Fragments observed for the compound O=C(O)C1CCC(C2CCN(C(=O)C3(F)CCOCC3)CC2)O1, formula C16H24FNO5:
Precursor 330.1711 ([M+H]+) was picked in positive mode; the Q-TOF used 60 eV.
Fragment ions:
strong (>30%): 110.061
medium (5-30%): 122.097 91.055 176.108 166.123 234.149 93.071 280.155 164.108 190.123 98.061 83.050 252.160 77.040 105.071 108.081 162.092 87.045 148.113 79.055
CCS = 170.6
